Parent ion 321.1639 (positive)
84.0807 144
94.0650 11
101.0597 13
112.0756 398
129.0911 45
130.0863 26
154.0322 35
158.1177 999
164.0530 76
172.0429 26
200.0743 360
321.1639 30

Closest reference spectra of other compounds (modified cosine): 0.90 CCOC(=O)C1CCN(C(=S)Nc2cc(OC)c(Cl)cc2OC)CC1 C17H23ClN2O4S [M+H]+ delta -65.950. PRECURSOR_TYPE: [M+H]+. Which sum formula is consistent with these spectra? C17H24N2O2S. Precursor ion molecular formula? C17H25N2O2S+. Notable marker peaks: 84.0807 = tetrahydropyridinium (piperidine type). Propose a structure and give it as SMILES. CCOC(=O)C1CCCN(C(=S)Nc2cc(C)cc(C)c2)C1. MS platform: Orbitrap ID-X. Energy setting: NCE 30.
